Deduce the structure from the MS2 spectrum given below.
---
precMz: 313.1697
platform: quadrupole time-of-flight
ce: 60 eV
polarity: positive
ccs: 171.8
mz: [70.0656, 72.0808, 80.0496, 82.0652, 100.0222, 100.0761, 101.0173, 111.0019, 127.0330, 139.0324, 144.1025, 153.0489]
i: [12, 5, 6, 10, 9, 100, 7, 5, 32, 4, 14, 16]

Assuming [M+H]+, subtracting the adduct gives 313.1697 - 1.0073 = 312.1624 Da for the neutral.
Within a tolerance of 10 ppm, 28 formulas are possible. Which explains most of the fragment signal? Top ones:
C14H24N4O2S +1.4 ppm, 100%
C12H26FN2O4P +3.2 ppm, 93%
C16H22F2N2O2 -8.0 ppm, 90%
Record: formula C14H24N4O2S; mass accuracy +1.4 ppm; RDBE 5; chosen by fragment support.
Assigned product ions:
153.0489 C7H9N2S+, loss of C7H16N2O2
144.1025 C7H14NO2+, loss of C7H11N3S
127.0330 C5H7N2S+, loss of C9H18N2O2
101.0173 C3H5N2S+, loss of C11H20N2O2
100.0761 C5H10NO+, loss of C9H15N3OS; methylene-morpholinium
82.0652 C5H8N+, loss of C9H17N3O2S
70.0656 C4H8N+, loss of C10H17N3O2S
Proposed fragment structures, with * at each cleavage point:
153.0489 *CCN(CC*)c1nccs1
144.1025 *CC(O)CN1CCOCC1
101.0173 *N(*)c1nccs1
100.0761 *CN1CCOCC1
Assigned: 1-(morpholin-4-yl)-3-[4-(1,3-thiazol-2-yl)piperazin-1-yl]propan-2-ol / C14H24N4O2S / OC(CN1CCOCC1)CN1CCN(c2nccs2)CC1
